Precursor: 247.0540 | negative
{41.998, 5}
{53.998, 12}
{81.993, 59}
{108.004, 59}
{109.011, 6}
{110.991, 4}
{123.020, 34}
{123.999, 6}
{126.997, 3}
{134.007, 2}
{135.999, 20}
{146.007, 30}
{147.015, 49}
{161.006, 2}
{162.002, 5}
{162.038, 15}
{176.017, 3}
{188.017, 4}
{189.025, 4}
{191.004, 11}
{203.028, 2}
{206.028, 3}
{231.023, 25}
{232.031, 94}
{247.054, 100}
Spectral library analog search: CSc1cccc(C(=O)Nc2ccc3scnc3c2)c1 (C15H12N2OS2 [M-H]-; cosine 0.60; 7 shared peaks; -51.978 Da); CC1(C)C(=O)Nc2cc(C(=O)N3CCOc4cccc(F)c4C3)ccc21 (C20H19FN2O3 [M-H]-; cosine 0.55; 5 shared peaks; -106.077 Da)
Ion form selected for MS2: [M-H]-
Formula: C12H12N2O2S
Neutral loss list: CH3 (a methyl radical) to 232.031
Any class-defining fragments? 41.998 = cyanate
Likely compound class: Carbonyl compounds
Functional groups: ketone; thioether; benzene ring; imidazole
Connectivity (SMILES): CSc1ccc(C(=O)c2[nH]c(=O)[nH]c2C)cc1
What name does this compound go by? Enoximone
Which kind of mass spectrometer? Orbitrap ID-X, MSn scans merged into one pseudo-MS2
Collision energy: merged NCE 20/30/40/60
